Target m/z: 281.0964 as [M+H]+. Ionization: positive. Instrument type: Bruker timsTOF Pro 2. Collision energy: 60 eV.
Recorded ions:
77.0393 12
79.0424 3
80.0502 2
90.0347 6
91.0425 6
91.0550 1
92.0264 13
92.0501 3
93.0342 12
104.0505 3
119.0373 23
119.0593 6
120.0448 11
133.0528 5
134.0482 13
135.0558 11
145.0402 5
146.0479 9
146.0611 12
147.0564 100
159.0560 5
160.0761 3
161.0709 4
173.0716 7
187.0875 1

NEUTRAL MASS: 280.0882
PRECURSOR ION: C13H17N2O3S+
FRAGMENTS: 147.0564 C8H7N2O+; 134.0482 C7H6N2O+; 119.0373 C7H5NO+
DIAGNOSTIC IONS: 77.0393 = phenyl
FORMULA: C13H16N2O3S
RDBE: 7
GROUPS: aniline nitrogen; benzene ring
SMILES: CC1CCN(c2nc3ccccc3o2)CCS1(=O)=O
